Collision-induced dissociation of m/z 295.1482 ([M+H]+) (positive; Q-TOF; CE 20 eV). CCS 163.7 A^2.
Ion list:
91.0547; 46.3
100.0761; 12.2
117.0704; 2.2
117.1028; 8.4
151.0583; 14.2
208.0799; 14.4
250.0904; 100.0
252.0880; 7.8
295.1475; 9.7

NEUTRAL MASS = 294.1402
PRECURSOR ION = C15H23N2O2S+
FRAGMENTS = 250.0904 C13H16NO2S+; 208.0799 C11H14NOS+; 151.0583 C9H11S+; 100.0761 C5H10NO+; 91.0547 C7H7+
NEUTRAL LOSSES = C2H7N (dimethylamine or ethylamine) to 250.0904
DIAGNOSTIC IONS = 91.0547 = benzyl/tropylium
FORMULA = C15H22N2O2S
RDBE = 6
GROUPS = amide; thioether; benzene ring
SMILES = CC(SCc1ccccc1)C(=O)NCCC(=O)N(C)C
NAME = 2-(benzylsulfanyl)-N-[2-(dimethylcarbamoyl)ethyl]propanamide
